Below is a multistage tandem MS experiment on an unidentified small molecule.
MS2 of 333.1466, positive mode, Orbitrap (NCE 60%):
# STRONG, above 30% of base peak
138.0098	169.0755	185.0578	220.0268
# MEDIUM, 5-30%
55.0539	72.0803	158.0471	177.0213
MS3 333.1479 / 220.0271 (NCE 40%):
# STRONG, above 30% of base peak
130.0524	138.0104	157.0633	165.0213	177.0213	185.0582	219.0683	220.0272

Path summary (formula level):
C17H22ClN4O+, minus C7H15N gives C10H7ClN3O+
Q: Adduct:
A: [M+H]+
Q: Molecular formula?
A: C17H21ClN4O
Q: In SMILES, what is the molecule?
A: CC1CN(C(=O)Nc2cnn(-c3ccccc3Cl)c2C(C)C)C1
